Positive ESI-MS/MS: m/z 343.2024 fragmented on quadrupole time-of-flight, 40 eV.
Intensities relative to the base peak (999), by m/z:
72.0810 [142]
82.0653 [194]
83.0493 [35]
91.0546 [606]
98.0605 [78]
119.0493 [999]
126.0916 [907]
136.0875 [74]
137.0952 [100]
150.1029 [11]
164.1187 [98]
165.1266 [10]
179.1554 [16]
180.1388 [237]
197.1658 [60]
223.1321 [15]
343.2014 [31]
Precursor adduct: [M+H]+. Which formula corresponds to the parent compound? C20H26N2O3. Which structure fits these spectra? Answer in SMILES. O=C(CC1CCN(C(=O)C2COc3ccccc32)CC1)N1CCCC1.
